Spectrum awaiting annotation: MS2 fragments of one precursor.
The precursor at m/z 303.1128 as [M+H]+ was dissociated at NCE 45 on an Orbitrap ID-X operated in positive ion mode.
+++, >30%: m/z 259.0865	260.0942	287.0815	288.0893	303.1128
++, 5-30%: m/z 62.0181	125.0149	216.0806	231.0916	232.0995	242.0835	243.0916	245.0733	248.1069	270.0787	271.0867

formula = C19H14N2O2
smiles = COc1nc2c(c(-c3ccco3)c1C#N)CCc1ccccc1-2
